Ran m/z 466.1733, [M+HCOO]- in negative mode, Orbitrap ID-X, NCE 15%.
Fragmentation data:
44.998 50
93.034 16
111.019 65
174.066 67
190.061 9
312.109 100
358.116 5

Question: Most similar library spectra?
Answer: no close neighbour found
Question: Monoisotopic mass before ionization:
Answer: 421.1750
Question: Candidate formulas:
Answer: C22H23N5O4 (+0.2 ppm), C18H28FNO9 (+0.7 ppm), C16H24N9O3P (+2.7 ppm), C13H30Cl2FN7O3 (-4.8 ppm); 68 CHNOPSFCl formulas within 5 ppm
Question: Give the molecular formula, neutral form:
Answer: C22H23N5O4
Question: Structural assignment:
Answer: n1nc(COc2ccccc2)cn1C1CN(C(=O)CNC(=O)OCc2ccccc2)C1
